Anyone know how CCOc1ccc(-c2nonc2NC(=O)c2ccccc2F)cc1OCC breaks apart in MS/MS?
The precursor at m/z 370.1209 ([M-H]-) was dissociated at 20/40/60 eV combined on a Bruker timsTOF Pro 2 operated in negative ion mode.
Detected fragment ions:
75.0250 = 5, 95.0307 = 19, 115.0305 = 8, 135.0363 = 12, 143.0248 = 2, 163.0314 = 70, 179.0263 = 100, 370.1208 = 81
Collision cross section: 186.2
